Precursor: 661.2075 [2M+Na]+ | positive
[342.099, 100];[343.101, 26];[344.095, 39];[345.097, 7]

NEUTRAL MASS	319.1088
FORMULA	C16H18ClN3O2
INSTRUMENT	Bruker timsTOF Pro 2
COLLISION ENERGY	20 eV
CCS	241.6
